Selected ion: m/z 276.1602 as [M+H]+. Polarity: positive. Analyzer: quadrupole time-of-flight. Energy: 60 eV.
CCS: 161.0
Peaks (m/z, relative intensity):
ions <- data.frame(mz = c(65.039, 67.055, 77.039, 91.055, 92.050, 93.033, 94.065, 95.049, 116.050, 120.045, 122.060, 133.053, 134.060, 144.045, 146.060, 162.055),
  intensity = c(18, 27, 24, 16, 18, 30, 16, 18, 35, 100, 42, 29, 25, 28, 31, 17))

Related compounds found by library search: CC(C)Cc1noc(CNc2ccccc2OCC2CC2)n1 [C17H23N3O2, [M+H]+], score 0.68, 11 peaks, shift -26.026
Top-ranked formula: C16H21NO3
Report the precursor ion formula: C16H22NO3+
Which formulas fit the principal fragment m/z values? 146.060 C9H8NO+, 144.045 C9H6NO+, 133.053 C8H7NO+, 122.060 C7H8NO+, 120.045 C7H6NO+, 116.050 C8H6N+, 93.033 C6H5O+, 67.055 C5H7+
Assign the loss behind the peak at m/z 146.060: C7H14O2
Identify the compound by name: 2-ethyl-4-(oxane-3-carbonyl)-3,4-dihydro-2H-1,4-benzoxazine
Which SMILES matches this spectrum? CCC1CN(C(=O)C2CCCOC2)c2ccccc2O1
